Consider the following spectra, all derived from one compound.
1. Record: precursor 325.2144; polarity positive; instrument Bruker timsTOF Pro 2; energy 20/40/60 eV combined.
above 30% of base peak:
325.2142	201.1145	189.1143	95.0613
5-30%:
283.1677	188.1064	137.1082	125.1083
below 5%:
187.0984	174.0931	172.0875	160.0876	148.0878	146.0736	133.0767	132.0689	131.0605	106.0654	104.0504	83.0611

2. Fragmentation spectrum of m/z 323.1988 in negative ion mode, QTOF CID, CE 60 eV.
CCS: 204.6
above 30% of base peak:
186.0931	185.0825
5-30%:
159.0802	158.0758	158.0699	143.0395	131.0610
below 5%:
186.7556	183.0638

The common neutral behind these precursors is 324.2071 from 325.2144 as [M+H]+, 324.2061 from 323.1988 as [M-H]-.
1. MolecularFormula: C18H24N6
2. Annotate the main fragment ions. from the [M-H]- precursor, 185.0825 C10H9N4-; 159.0802 C9H9N3-; 158.0699 C9H8N3-
3. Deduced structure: Cc1nc(-c2ccc(C)c(NCc3cn(C(C)C)nc3C)c2)n[nH]1
4. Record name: 2-methyl-N-{[3-methyl-1-(propan-2-yl)-1H-pyrazol-4-yl]methyl}-5-(5-methyl-1H-1,2,4-triazol-3-yl)aniline
